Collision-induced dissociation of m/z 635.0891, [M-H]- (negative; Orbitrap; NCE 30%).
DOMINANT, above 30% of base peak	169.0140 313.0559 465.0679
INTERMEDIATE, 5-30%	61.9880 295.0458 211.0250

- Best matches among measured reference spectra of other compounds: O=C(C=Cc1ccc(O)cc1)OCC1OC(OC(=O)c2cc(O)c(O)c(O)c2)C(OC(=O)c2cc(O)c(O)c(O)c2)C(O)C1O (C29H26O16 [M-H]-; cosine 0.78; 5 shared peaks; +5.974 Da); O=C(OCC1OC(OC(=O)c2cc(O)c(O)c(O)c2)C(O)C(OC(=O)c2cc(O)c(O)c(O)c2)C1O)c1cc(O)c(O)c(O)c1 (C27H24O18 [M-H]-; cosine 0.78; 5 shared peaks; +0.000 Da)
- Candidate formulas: C27H24O18 (+0.2 ppm), C33H21F4O7P (+0.4 ppm), C24H15F6N10O3P (-1.0 ppm), C31H28Cl2F2O6S (+1.9 ppm); 639 CHNOPSFCl formulas within 5 ppm
- State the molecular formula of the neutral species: C27H24O18
- Looking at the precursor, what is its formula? C27H23O18-
- Give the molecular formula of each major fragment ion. 465.0679 C20H17O13-, 313.0559 C13H13O9-, 169.0140 C7H5O5-
- Natural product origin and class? Shikimates and Phenylpropanoids; Phenolic acids (C6-C1)
- SMILES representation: O=C(OCC1OC(OC(=O)c2cc(O)c(O)c(O)c2)C(OC(=O)c2cc(O)c(O)c(O)c2)C(O)C1O)c1cc(O)c(O)c(O)c1
- Give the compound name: 1,2,6-Trigalloylglucose
- In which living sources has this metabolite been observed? Punica granatum, Juglans mandshurica, among others
